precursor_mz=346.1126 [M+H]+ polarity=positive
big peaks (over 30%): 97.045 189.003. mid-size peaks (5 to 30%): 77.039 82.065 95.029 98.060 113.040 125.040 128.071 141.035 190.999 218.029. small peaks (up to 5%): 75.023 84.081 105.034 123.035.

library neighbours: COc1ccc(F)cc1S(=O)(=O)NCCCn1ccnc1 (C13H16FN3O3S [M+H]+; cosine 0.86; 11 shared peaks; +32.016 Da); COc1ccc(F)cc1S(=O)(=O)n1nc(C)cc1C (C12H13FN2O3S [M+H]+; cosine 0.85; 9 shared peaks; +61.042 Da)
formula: C15H20FNO5S
fragments: 189.003 C7H6FO3S+; 97.045 C6H6F+; 95.029 C6H4F+
diagnostic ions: 84.081 = tetrahydropyridinium (piperidine type), 77.039 = phenyl
smiles: CCOC(=O)C1CCN(S(=O)(=O)c2cc(F)ccc2OC)CC1
instrument: Bruker timsTOF Pro 2
collision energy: 40 eV
ccs: 170.2
